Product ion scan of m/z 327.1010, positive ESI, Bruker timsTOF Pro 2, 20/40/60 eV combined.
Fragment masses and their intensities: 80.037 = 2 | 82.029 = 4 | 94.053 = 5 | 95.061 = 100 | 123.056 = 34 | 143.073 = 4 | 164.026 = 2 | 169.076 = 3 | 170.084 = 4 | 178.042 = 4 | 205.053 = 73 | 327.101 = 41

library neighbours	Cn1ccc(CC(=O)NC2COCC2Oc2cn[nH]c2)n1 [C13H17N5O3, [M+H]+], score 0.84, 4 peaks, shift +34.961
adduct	[M+H]+
formula	C17H15ClN4O
smiles	Cc1cc(C(=O)N2CCn3c(cc4cc(Cl)ccc43)C2)cnn1
name	5-{8-chloro-1H,2H,3H,4H-pyrazino[1,2-a]indole-2-carbonyl}-3-methylpyridazine
